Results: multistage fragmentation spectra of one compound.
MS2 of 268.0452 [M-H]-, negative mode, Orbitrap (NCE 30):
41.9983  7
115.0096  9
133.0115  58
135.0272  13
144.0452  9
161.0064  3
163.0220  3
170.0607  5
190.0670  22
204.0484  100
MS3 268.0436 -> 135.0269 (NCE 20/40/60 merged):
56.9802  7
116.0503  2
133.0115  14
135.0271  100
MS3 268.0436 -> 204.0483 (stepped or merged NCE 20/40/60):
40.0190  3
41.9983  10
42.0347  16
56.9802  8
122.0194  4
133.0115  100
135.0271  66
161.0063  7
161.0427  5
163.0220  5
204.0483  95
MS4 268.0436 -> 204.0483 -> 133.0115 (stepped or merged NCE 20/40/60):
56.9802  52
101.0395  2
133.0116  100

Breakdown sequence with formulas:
C12H11FNO3S- -(C4H4FNO3)-> C8H7S-
C12H11FNO3S- -(CHFO2)-> C11H10NOS- -(C3H5NO)-> C8H5S-
{"formula": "C12H12FNO3S", "smiles": "O=C(O)C1CSC(Cc2ccccc2F)C(=O)N1"}
